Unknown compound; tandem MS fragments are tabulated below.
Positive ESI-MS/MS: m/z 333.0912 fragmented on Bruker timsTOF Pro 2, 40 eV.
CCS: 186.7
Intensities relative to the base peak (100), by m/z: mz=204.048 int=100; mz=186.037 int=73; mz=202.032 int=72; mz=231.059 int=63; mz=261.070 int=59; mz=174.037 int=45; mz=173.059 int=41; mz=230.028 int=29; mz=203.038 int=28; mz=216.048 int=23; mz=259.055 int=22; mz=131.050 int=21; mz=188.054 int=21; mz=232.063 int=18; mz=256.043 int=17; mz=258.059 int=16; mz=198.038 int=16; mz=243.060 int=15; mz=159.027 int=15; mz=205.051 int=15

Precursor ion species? [M+H]+
From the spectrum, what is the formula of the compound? C16H16N2O4S
Report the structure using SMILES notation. n1cc(C(=O)NC)sc1C=Cc1cccc(OCCC(=O)O)c1
